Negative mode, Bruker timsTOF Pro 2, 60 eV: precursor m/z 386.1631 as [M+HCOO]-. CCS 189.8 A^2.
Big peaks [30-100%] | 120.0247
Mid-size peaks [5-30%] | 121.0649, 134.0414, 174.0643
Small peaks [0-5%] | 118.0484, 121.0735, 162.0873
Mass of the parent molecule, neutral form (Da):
341.1652
Formula:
C18H20FN5O
Annotate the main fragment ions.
134.0414 C8H5FN-, 120.0247 C7H3FN-
SMILES:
CN1C(=O)CCC(NCc2ccc(C#N)c(F)c2)C1c1ccnn1C
